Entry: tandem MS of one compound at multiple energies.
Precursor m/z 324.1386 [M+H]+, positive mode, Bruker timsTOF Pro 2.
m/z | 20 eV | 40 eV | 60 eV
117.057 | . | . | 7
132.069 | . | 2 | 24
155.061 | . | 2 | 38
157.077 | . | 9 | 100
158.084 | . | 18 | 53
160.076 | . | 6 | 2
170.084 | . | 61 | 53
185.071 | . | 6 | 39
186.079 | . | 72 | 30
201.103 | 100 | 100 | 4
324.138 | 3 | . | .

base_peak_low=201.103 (C12H13N2O+); base_peak_high=157.077 (C10H9N2+)
Q: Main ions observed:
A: 201.103 C12H13N2O+; 186.079 C11H10N2O+; 185.071 C11H9N2O+; 158.084 C10H10N2+; 157.077 C10H9N2+; 155.061 C10H7N2+
Q: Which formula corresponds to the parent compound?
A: C15H21N3O3S
Q: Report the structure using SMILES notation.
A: CCCS(=O)(=O)NC(c1ccc(OC)cc1)c1nccn1C
